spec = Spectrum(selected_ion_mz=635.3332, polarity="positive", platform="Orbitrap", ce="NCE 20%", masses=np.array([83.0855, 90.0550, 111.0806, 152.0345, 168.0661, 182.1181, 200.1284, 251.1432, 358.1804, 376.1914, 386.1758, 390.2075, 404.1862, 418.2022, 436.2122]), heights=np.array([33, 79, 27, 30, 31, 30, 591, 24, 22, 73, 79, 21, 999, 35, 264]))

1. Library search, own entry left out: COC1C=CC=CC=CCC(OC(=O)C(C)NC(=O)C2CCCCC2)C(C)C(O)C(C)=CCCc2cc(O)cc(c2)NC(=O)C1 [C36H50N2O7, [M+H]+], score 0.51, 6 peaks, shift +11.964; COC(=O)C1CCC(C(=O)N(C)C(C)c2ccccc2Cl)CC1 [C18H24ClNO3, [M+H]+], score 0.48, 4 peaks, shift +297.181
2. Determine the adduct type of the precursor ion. [M+H-H2O]+
3. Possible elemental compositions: C23H46F5N10O4P (+0.6 ppm), C36H48N2O9 (+0.8 ppm), C23H54Cl2N10O5S (-1.8 ppm), C38H40N10O (-3.3 ppm), C23H50F2N8O9S (-3.8 ppm); 283 CHNOPSFCl formulas within 5 ppm
4. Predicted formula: C36H48N2O9
5. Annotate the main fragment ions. 436.2122 C26H30NO5+, 404.1862 C25H26NO4+, 386.1758 C25H24NO3+, 200.1284 C10H18NO3+, 90.0550 C3H8NO2+
6. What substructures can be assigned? ester, amide, lactam, ketone, alcohol, methoxy
7. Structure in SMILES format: COC1C=CC=CC=CCC(OC(=O)C(C)NC(=O)C2CCCCC2)C(C)C(O)C(C)=CCCC2=C(O)C(=O)C=C(NC(=O)C1)C2=O
8. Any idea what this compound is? Hydroxymycotrienin A
